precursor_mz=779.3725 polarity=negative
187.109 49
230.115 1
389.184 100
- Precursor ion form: [2M-H]-
- what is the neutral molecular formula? C19H26N4O5
- Precursor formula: C38H51N8O10-
- Peak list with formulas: 389.184 C19H25N4O5-; 187.109 C8H15N2O3-
- Assigned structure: c1cccc(N2CC(NC(=O)N3CCOC(CN(C)CC(=O)O)C3)CC2=O)c1
- MS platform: Bruker timsTOF Pro 2
- Collision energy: 20/40/60 eV combined
- CCS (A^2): 262.3
